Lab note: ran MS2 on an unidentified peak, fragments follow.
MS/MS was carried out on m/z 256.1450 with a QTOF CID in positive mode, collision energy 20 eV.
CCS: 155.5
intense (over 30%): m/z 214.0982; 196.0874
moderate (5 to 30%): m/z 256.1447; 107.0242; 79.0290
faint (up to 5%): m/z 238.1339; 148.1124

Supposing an [M+H]+ ion, M works out to 256.1450 - 1.0073 = 255.1377 Da.
Searched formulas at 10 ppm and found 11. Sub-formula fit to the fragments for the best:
C7H19ClFN7 +1.1 ppm, 46%
C15H17N3O +2.2 ppm, 100%
C8H14FN9 +8.2 ppm, 48%
m/z 238.1339 -> C15H16N3+ (from C15H17N3O); no match within C8H14FN9.
C15H17N3O explains the most fragment signal, so it is taken as the formula (+2.2 ppm, 9 rings plus double bonds).
Product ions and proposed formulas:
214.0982 C12H12N3O+, loss of propene (C3H6)
196.0874 C12H10N3+, loss of C3H8O
107.0242 C5H3N2O+, loss of C10H15N
79.0290 C4H3N2+, loss of C11H15NO
Which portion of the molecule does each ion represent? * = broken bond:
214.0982 *N(C(=O)c1cnccn1)c1ccccc1C
107.0242 *C(=O)c1cnccn1
79.0290 *c1cnccn1
With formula C15H17N3O, the structure that explains the spectrum is Cc1ccccc1N(C(=O)c1cnccn1)C(C)C.
